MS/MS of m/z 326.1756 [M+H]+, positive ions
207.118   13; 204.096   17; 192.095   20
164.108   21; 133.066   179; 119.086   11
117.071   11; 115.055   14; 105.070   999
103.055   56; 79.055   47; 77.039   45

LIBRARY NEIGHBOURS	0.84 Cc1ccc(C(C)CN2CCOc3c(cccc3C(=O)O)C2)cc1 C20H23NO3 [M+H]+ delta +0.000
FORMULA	C20H23NO3
FRAGMENTS	133.066 C9H9O+; 105.070 C8H9+; 103.055 C8H7+; 79.055 C6H7+; 77.039 C6H5+
SMILES	Cc1ccc(CN(CCO)C(=O)C2OCCc3ccccc32)cc1
INSTRUMENT	Bruker timsTOF Pro 2
COLLISION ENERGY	40 eV
CCS	176.4
